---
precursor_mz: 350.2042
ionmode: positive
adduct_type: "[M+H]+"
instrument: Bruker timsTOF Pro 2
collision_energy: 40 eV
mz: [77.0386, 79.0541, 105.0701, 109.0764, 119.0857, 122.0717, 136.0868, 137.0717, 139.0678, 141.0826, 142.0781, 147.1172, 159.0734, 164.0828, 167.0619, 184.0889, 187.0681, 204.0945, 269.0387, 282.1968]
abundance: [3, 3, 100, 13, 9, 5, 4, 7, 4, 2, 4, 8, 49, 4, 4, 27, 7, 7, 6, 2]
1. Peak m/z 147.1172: C11H15+
2. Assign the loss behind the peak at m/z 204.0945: C11H14
3. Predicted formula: C19H25F2N3O
4. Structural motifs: amide, benzene ring, pyrazole
5. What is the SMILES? Cc1cccc(C(C)(C)CNC(=O)Cc2c(C)nn(C(F)F)c2C)c1
